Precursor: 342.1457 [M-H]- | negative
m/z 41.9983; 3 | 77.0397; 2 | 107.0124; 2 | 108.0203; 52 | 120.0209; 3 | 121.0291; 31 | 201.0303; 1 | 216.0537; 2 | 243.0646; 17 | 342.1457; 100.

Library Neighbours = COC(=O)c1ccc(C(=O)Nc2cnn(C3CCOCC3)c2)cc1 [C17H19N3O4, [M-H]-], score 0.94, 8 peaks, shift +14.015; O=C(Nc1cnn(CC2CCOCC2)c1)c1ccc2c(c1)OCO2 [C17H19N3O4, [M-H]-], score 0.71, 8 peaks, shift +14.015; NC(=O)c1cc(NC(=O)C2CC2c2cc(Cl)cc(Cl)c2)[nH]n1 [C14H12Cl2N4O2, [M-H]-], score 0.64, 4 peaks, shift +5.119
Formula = C18H21N3O4
Fragments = 121.0291 C7H5O2-; 120.0209 C5H2N3O-; 108.0203 C4H2N3O-
Rdbe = 10
Groups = ester; amide; methoxy; benzene ring; pyrazole
Smiles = COC(=O)c1ccc(C(=O)Nc2cnn(CC3CCCCO3)c2)cc1
Instrument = Orbitrap ID-X, MSn scans merged into one pseudo-MS2
Collision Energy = stepped or merged NCE 20/40/45/60
